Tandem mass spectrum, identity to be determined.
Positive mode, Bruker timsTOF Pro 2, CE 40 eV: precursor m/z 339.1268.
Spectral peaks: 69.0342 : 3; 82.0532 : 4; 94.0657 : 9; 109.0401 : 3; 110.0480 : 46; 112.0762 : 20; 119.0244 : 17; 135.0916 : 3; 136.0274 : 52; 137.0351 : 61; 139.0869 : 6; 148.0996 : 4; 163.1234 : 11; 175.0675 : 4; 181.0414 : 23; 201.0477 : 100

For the [M+H]+ case the neutral comes to 339.1268 - 1.0073 = 338.1195 Da.
Accurate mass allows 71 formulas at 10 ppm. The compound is C15H16F2N4O3 (+1.4 ppm, 9 rings plus double bonds).
Product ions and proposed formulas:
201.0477 C8H7F2N2O2+, loss of C7H10N2O
175.0675 C7H9F2N2O+, loss of C8H8N2O2
139.0869 C7H11N2O+, loss of C8H6F2N2O2
137.0351 C6H5N2O2+, loss of C9H12F2N2O
119.0244 C6H3N2O+, loss of C9H14F2N2O2
110.0480 C5H6N2O+, loss of C10H11F2N2O2
94.0657 C6H8N+, loss of C9H9F2N3O3
Result: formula C15H16F2N4O3, SMILES Cc1noc(C2CC2)c1NC(=O)Nc1cccnc1OCC(F)F
